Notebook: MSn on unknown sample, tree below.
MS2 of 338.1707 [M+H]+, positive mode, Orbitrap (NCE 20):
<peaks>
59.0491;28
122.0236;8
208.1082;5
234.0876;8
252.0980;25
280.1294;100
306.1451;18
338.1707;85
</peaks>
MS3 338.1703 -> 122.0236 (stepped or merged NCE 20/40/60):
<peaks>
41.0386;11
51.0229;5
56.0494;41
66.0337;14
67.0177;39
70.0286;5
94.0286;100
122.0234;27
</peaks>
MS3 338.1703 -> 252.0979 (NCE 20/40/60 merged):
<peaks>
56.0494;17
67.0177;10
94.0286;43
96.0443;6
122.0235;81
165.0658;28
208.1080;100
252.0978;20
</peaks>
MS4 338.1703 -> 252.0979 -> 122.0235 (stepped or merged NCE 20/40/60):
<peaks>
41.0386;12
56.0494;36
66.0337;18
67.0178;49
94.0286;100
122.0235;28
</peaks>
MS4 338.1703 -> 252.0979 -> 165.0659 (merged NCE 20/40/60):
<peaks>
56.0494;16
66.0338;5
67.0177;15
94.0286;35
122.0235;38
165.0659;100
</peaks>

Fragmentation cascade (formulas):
C16H24N3O5+ -(C10H20N2O3)-> C6H4NO2+
C16H24N3O5+ -(C5H10O)-> C11H14N3O4+ -(C5H10N2O2)-> C6H4NO2+
C16H24N3O5+ -(C5H10O)-> C11H14N3O4+ -(C3H5NO2)-> C8H9N2O2+
Q: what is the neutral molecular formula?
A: C16H23N3O5
Q: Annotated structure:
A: CCOC(=O)N1CCN(C(=O)c2ccnc(OCCOC)c2)CC1
